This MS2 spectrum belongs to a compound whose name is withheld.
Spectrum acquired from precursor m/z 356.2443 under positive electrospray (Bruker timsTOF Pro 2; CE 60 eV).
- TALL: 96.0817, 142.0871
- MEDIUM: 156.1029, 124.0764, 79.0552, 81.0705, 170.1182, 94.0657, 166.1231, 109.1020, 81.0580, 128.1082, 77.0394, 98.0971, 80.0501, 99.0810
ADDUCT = [M+H]+
FORMULA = C19H33NO5
GROUPS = ester, amide, methoxy, piperidine
SMILES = CCCC1CC(C(=O)N2CCC(COC)(C(=O)OCC)CC2)CCO1
